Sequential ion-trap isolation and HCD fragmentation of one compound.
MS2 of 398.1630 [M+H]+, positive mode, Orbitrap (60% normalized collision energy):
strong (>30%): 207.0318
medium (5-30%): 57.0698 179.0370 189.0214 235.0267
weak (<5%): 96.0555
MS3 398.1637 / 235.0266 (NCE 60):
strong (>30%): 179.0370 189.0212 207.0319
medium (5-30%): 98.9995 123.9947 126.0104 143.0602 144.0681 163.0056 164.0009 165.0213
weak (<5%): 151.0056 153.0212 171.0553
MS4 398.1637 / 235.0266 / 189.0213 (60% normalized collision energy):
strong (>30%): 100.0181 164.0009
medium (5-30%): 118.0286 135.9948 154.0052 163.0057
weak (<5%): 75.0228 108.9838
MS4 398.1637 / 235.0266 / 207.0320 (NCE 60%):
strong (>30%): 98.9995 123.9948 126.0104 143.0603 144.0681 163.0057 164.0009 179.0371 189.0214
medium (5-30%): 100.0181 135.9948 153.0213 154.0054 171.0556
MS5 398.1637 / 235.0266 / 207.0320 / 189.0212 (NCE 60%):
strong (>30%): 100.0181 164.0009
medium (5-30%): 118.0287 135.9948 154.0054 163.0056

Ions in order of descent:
C22H25ClN3O2+, minus C11H17N gives C11H8ClN2O2+, minus CH2O2 gives C10H6ClN2+
C22H25ClN3O2+, minus C11H17N gives C11H8ClN2O2+, minus CO gives C10H8ClN2O+, minus H2O gives C10H6ClN2+
1. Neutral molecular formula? C22H24ClN3O2
2. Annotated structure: c1cc(C)cc(NC(=O)CCc2nc3cc(Cl)ccc3n(CC(C)C)c2=O)c1
